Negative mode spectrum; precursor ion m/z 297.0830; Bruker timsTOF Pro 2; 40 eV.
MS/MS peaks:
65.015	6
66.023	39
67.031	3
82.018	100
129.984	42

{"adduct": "[M-H]-", "formula": "C12H15FN4O2S", "fragments": "129.984 C3H2N2O2S-; 65.015 C3HN2-", "smiles": "CCCNc1cccc(F)c1NS(=O)(=O)c1c[nH]cn1"}
